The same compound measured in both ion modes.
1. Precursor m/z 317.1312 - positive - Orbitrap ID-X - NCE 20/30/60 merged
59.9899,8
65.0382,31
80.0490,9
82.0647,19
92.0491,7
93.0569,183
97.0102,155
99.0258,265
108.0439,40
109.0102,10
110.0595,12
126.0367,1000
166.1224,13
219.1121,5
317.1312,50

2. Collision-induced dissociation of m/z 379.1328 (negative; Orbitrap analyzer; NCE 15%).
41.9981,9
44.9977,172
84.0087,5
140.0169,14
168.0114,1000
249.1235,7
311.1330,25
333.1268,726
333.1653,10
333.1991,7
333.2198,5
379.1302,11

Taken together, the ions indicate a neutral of 334.1345 from 317.1312 as [M+H-H2O]+; 334.1346 from 379.1328 as [M+HCOO]-.
FORMULA: C17H22N2O3S
FRAGMENTS: from the [M+HCOO]- precursor, 333.1268 C17H21N2O3S-
SMILES: c1cc(NC(=O)NCC(O)c2cccs2)ccc1OCCCC
